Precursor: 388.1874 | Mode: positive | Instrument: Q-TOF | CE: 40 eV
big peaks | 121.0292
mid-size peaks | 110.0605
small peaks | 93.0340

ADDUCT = [M+H]+
CANDIDATE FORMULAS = C20H25N3O5 (+1.8 ppm), C23H24F3NO (-2.3 ppm), C18H30NO6P (-2.5 ppm), C23H30ClNS (+3.6 ppm), C14H27F2N3O7 (-4.1 ppm); 81 CHNOPSFCl formulas within 10 ppm
FORMULA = C20H25N3O5
SMILES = COC(=O)N1CCC(NC(=O)c2ccc(OCc3c(C)noc3C)cc2)CC1
